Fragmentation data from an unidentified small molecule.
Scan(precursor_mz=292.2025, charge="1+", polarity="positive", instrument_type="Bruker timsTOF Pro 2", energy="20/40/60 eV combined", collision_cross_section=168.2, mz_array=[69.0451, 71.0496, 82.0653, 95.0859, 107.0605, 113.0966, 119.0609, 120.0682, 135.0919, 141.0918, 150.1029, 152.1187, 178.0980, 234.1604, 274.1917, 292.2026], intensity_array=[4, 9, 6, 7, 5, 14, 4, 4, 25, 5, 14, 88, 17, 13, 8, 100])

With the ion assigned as [M+H]+, the free molecule has mass 292.2025 - 1.0073 = 291.1952.
Even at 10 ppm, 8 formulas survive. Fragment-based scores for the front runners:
C9H25N9S -0.5 ppm, 49%
C16H25N3O2 +1.9 ppm, 94%
C13H26FN3O3 -2.0 ppm, 13%
C11H26ClN7 +4.8 ppm, 21%
C9H22FN9O +7.2 ppm, 61%
The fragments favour C16H25N3O2 (+1.9 ppm; RDBE 6).
Peak-by-peak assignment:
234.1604 C13H20N3O+, loss of C3H6O
178.0980 C9H12N3O+, loss of C7H14O
152.1187 C8H14N3+, loss of C8H12O2
150.1029 C8H12N3+, loss of C8H14O2
135.0919 C8H11N2+, loss of C8H15NO2
113.0966 C7H13O+, loss of C9H13N3O
71.0496 C4H7O+, loss of C12H19N3O
Cleaved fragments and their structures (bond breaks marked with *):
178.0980 *C(=O)N1CCC(c2ncc[nH]2)CC1
152.1187 *N1CCC(c2ncc[nH]2)CC1
150.1029 *N1CCC(c2ncc[nH]2)CC1
135.0919 *CCC(CC*)c1ncc[nH]1
We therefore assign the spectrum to CCC1OCCCC1C(=O)N1CCC(c2ncc[nH]2)CC1, a compound of formula C16H25N3O2.
